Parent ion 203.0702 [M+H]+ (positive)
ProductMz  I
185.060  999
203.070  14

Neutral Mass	202.0630
Candidate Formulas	C12H10O3 (-0.3 ppm), C10H12F2S (+0.7 ppm), C4H12ClFN4O2 (-1.8 ppm), C5H10N6OS (-3.7 ppm), C7H11ClN4O (+3.9 ppm); 7 CHNOPSFCl formulas within 5 ppm
Formula	C12H10O3
Groups	carboxylic acid, methoxy, benzene ring
Name	3-Methoxy-2-naphthoic acid
Smiles	COc1cc2ccccc2cc1C(=O)O
Instrument	Orbitrap ID-X
Collision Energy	NCE 15
